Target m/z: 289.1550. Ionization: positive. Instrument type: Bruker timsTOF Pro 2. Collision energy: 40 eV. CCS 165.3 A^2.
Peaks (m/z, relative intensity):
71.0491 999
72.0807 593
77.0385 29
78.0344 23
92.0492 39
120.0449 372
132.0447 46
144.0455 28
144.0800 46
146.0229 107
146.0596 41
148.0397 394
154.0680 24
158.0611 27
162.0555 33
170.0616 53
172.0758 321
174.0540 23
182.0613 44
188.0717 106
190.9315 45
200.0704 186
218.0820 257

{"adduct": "[M+H]+", "precursor_ion": "C16H21N2O3+", "fragments": "218.0820 C12H12NO3+; 200.0704 C12H10NO2+; 172.0758 C11H10NO+; 148.0397 C8H6NO2+; 146.0229 C8H4NO2+; 120.0449 C7H6NO+; 72.0807 C4H10N+; 71.0491 C4H7O+", "formula": "C16H20N2O3", "smiles": "O=C(Nc1ccccc1C(=O)N1CCCC1)C1CCCO1"}
